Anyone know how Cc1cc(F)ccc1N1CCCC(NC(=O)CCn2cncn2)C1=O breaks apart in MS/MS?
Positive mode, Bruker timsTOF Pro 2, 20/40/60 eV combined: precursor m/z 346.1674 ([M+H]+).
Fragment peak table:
mz,intensity,formula
124.0513,100,
346.1681,81,C17H21FN5O2+
178.1031,63,C11H13FN+
277.1355,61,C15H18FN2O2+
138.0719,35,C8H9FN+
259.1248,22,C15H16FN2O+
223.1248,20,C12H16FN2O+
206.0993,16,C12H13FNO+
136.0562,11,C8H7FN+
70.0409,9,C2H4N3+
205.1144,9,C12H14FN2+
328.1575,9,C17H19FN5O+
109.0456,6,C7H6F+
235.1253,5,C13H16FN2O+
70.0662,3,C4H8N+
176.0874,3,C11H11FN+
